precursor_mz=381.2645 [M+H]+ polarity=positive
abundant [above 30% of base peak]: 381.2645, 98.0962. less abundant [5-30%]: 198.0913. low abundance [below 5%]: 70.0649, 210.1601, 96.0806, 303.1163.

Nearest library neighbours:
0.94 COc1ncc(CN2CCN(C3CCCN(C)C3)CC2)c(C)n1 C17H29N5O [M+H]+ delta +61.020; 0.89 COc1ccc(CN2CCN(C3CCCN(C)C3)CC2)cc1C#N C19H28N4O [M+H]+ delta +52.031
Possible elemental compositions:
C19H37FO6 (-0.5 ppm), C23H32N4O (-1.0 ppm), C20H38F2O2S (+3.1 ppm), C20H33FN4O2 (-4.0 ppm), C17H37ClN4O3 (+4.7 ppm); 13 CHNOPSFCl formulas within 5 ppm
Assigned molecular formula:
C23H32N4O
Assigned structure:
Cc1ccc(-c2cc(C(=O)N3CCN(C4CCN(C)CC4)CC3)n(C)c2)cc1
State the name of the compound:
1-[1-METHYL-4-(4-METHYLPHENYL)-1H-PYRROLE-2-CARBONYL]-4-(1-METHYLPIPERIDIN-4-YL)PIPERAZINE
MS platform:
Orbitrap ID-X
CE:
20% (normalized)
